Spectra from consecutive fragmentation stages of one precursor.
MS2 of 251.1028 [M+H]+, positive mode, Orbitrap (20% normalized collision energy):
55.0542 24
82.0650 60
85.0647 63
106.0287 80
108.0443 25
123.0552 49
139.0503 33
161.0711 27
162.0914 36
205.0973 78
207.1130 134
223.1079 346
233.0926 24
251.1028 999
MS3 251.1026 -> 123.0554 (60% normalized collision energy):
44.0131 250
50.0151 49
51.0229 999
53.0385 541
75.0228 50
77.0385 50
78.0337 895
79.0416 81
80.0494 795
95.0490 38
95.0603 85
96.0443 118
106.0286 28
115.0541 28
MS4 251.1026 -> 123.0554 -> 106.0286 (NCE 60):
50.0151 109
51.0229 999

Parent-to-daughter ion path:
C12H15N2O4+ -(C6H8O3)-> C6H7N2O+ -(H3N)-> C6H4NO+
Neutral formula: C12H14N2O4
Assigned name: 4-{[(oxolan-2-yl)methyl]carbamoyl}pyridine-2-carboxylic acid
Putative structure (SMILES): O=C(NCC1CCCO1)c1ccnc(C(=O)O)c1
